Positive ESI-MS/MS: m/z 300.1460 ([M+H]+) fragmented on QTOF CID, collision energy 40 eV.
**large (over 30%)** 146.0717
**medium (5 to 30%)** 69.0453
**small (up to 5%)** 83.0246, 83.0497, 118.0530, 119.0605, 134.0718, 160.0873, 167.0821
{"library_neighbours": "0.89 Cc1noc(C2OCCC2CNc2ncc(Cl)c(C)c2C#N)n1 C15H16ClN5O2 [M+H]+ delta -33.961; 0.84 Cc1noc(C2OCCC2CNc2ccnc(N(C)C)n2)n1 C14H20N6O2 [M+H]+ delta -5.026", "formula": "C15H17N5O2", "fragments": "167.0821 C8H11N2O2+, 146.0717 C8H8N3+, 119.0605 C7H7N2+, 69.0453 C3H5N2+", "smiles": "Cc1cc(NCC2CCOC2c2nc(C)no2)c(C#N)cn1", "name": "6-methyl-4-({[(2S,3S)-2-(3-methyl-1,2,4-oxadiazol-5-yl)oxolan-3-yl]methyl}amino)pyridine-3-carbonitrile"}
